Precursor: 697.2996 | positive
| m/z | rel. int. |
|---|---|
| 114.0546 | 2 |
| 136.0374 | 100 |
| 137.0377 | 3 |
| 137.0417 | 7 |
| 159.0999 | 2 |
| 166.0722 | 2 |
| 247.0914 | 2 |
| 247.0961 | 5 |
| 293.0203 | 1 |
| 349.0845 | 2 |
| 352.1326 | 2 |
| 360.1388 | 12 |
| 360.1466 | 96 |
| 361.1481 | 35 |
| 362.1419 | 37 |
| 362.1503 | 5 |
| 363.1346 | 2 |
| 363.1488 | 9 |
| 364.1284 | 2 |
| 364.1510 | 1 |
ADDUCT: [2M+Na]+
FORMULA: C17H24ClN3O2
FRAGMENTS: 136.0374 C5H7NNaO2+
RDBE: 7
GROUPS: amide, aniline nitrogen, benzene ring, aryl chloride
NAME: 3-[4-(3-chloro-2-methylphenyl)-1,4-diazepan-1-yl]-N-ethyl-3-oxopropanamide
SMILES: CCNC(=O)CC(=O)N1CCCN(c2cccc(Cl)c2C)CC1
INSTRUMENT: Bruker timsTOF Pro 2
COLLISION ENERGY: 60 eV
CCS: 257.5
